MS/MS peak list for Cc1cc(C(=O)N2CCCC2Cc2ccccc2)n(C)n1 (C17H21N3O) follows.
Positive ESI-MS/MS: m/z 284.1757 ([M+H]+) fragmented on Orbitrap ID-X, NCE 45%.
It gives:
strong (>30%): 70.0651 [C4H8N+] 91.0542 [C7H7+] 123.0553 [C6H7N2O+]
medium (5-30%): 96.0682 [C5H8N2+] 97.0760 [C5H9N2+] 117.0699 [C9H9+] 145.1015 [C11H13+] 170.0967 [C12H12N+] 188.1073 [C12H14NO+] 284.1766 [C17H22N3O+]
weak (<5%): 143.0856 [C11H11+] 160.1124 [C11H14N+]
